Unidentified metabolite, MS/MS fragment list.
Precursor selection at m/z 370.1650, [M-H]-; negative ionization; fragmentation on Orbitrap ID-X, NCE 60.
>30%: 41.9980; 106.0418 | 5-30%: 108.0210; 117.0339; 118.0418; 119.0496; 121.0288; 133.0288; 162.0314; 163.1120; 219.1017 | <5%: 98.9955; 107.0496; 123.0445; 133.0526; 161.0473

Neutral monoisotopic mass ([M-H]-): 370.1650 + 1.0073 = 371.1723 Da
Formula: C21H25NO5, -2.7 ppm, RDBE 10 (one of 30 candidates at 5 ppm).
Diagnostic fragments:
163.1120 C11H15O-, loss of C10H9NO4
119.0496 C8H7O-, loss of C13H17NO4
118.0418 C8H6O-, loss of C13H18NO4
106.0418 C7H6O-, loss of C14H18NO4
41.9980 CNO-, loss of C20H24O4; cyanate
Substructures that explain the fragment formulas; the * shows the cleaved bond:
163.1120 *Cc1ccc(OC(C)(C)C)cc1
106.0418 *OCc1ccccc1
The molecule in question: Z-TYR(TBU)-OH (C21H25NO5), SMILES CC(C)(C)Oc1ccc(CC(NC(=O)OCc2ccccc2)C(=O)O)cc1.
